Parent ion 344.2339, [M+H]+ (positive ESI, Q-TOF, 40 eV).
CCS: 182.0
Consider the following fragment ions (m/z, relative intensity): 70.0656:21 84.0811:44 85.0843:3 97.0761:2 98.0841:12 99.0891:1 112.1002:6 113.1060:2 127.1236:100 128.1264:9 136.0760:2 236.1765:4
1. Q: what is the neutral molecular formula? C20H29N3O2
2. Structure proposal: CN1CCN(CCOc2ccccc2NC(=O)CC2C=CCC2)CC1
